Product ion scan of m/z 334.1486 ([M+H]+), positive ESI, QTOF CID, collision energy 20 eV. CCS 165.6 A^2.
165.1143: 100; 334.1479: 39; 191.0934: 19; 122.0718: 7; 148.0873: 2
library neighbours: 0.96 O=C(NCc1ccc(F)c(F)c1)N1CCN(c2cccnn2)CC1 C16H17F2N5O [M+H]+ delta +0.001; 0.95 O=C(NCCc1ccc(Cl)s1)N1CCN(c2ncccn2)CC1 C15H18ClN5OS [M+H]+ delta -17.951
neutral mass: 333.1401
formula: C16H17F2N5O
smiles: O=C(NCc1cc(F)ccc1F)N1CCN(c2cccnn2)CC1
name: N-[(2,5-difluorophenyl)methyl]-4-(pyridazin-3-yl)piperazine-1-carboxamide
